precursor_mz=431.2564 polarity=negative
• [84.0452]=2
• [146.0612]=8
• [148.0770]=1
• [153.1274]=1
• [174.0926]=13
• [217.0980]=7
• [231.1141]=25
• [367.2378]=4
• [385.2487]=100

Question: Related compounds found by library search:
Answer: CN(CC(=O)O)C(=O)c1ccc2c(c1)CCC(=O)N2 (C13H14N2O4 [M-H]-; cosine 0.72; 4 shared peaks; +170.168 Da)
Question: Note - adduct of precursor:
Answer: [M+HCOO]-
Question: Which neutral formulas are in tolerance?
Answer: C20H35FN2O4 (+0.3 ppm), C23H34N2O3 (+3.2 ppm), C17H35N6O2P (+5.9 ppm); 29 CHNOPSFCl formulas within 10 ppm
Question: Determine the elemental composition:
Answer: C23H34N2O3
Question: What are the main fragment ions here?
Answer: 385.2487 C23H33N2O3-, 367.2378 C23H31N2O2-, 231.1141 C13H15N2O2-, 217.0980 C12H13N2O2-, 174.0926 C11H12NO-, 146.0612 C9H8NO-
Question: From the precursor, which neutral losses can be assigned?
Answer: CH2O2 (formic acid from the adduct) to 385.2487
Question: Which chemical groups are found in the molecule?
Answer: amide; lactam; alcohol; benzene ring
Question: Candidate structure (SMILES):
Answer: CC(C)(C)C1CCC(O)(CNC(=O)c2cccc(CN3CCCC3=O)c2)CC1
Question: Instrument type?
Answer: Bruker timsTOF Pro 2
Question: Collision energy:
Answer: 40 eV
Question: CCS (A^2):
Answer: 213.2
